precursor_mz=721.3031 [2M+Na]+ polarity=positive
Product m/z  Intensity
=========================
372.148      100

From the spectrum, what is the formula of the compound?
C16H23N5O2S
Instrument:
Bruker timsTOF Pro 2
Which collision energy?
40 eV
CCS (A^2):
271.8
